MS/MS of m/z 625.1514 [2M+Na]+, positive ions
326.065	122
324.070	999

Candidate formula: C13H19NO3S2. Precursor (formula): C26H38N2NaO6S4+. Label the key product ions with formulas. 324.070 C13H19NNaO3S2+. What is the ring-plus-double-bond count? 5. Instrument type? Bruker timsTOF Pro 2. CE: stepped 20/40/60 eV. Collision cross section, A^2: 251.9.
